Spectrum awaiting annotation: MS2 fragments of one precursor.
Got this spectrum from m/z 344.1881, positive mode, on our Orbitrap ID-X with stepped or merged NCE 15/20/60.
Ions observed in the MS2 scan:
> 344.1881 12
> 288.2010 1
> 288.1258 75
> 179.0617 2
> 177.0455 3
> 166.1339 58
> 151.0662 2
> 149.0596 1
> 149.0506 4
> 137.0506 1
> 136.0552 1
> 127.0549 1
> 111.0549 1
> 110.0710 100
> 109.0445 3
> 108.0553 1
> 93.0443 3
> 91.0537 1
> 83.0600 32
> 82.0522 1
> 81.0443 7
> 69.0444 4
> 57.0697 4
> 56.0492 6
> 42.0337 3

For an [M+H]+ ion, the uncharged species has mass 344.1881 - 1.0073 = 343.1808 Da.
19 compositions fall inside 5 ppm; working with C18H22FN5O (0.0 ppm; RDBE 10).
Proposed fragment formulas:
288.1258 C14H15FN5O+, loss of butene (C4H8)
177.0455 C9H6FN2O+, loss of C9H17N3
166.1339 C9H16N3+, loss of C9H7FN2O
149.0506 C8H6FN2+, loss of C10H17N3O
110.0710 C5H8N3+, loss of C13H15FN2O
81.0443 C4H5N2+, loss of C14H18FN3O
69.0444 C3H5N2+, loss of C15H18FN3O
57.0697 C4H9+, loss of C14H14FN5O; butyl cation
Parts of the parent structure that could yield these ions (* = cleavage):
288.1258 *n1cc(NC(C)c2nc(-c3ccc(F)c(C)c3)no2)cn1
177.0455 *c1nc(-c2ccc(F)c(C)c2)no1
166.1339 *C(C)Nc1cnn(C(C)(C)C)c1
110.0710 *C(C)Nc1cnn(*)c1
Record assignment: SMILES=Cc1cc(-c2noc(C(C)Nc3cnn(C(C)(C)C)c3)n2)ccc1F; formula=C18H22FN5O
